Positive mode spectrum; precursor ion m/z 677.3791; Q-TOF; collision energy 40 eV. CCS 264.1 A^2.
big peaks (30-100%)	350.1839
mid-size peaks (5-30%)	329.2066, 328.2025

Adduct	[2M+Na]+
Formula	C19H25N3O2
